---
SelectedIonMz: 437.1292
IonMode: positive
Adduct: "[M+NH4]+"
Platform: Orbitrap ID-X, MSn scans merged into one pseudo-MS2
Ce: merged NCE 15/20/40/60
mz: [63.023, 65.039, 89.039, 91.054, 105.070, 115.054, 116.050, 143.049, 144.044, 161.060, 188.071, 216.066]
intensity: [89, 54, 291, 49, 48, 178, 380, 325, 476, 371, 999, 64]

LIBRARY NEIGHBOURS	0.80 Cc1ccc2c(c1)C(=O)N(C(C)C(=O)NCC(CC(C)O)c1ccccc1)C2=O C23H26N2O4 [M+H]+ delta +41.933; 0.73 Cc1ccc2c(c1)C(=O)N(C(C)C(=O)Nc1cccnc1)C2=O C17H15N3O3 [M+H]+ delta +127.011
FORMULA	C19H18FN3O5S
SMILES	Cc1ccc2c(c1)C(=O)N(C(C)C(=O)Nc1ccc(F)c(NS(C)(=O)=O)c1)C2=O
